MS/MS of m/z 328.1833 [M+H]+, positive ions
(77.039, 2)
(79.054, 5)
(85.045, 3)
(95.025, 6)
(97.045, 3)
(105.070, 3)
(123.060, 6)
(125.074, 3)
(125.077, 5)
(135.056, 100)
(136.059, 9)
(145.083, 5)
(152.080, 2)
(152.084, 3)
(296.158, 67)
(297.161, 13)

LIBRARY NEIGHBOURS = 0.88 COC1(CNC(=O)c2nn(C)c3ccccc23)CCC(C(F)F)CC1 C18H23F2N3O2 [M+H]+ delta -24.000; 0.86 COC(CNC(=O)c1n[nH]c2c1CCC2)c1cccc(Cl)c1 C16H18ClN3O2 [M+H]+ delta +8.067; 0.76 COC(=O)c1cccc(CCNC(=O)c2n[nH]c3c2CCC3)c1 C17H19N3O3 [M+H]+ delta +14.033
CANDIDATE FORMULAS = C16H23F2N3O2 (+0.6 ppm), C18H27ClFNO (-1.5 ppm), C11H21N9O3 (-2.2 ppm), C13H24F3N3O3 (-2.9 ppm), C19H22FN3O (+4.1 ppm); 29 CHNOPSFCl formulas within 10 ppm
FORMULA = C16H23F2N3O2
FRAGMENTS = 296.158 C15H20F2N3O+; 145.083 C8H11F2+; 123.060 C8H8F+; 79.054 C6H7+
GROUPS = amide; methoxy; pyrazole
SMILES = COC1(CNC(=O)c2cnn(C3CC3)c2)CCC(C(F)F)CC1
INSTRUMENT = Bruker timsTOF Pro 2
COLLISION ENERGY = 20/40/60 eV combined
CCS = 179.5
